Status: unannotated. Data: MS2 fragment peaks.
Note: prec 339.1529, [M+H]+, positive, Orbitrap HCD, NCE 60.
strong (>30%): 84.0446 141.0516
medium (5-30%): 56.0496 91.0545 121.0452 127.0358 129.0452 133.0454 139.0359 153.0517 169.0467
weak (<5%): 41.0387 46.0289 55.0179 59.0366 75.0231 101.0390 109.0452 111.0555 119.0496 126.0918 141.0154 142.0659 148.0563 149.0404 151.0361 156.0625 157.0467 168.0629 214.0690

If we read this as [M+H]+, the neutral should be 339.1529 - 1.0073 = 338.1456 Da.
Accurate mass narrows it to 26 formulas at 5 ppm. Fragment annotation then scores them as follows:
C14H21F3N2O4 +0.8 ppm, 71%
C10H20F2N8OS +2.2 ppm, 91%
C17H20F2N2O3 +4.2 ppm, 100%
Of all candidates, C17H20F2N2O3 explains the product ions best (+4.2 ppm, RDBE 8).
Fragment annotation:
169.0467 C9H7F2O+, loss of C8H14N2O2
153.0517 C9H7F2+, loss of C8H14N2O3
141.0516 C8H7F2+, loss of C9H14N2O3
127.0358 C7H5F2+, loss of C10H16N2O3
121.0452 C8H6F+, loss of C9H15FN2O3
84.0446 C4H6NO+, loss of C13H15F2NO2
56.0496 C3H6N+, loss of C14H15F2NO3
Annotated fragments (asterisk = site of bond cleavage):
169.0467 *C1(c2c(F)cccc2F)COC1
56.0496 *N(*)C(C)C
So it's O=C1CCC(C(=O)NC2(c3c(F)cccc3F)COC2)N1C(C)C, which fits C17H20F2N2O3.
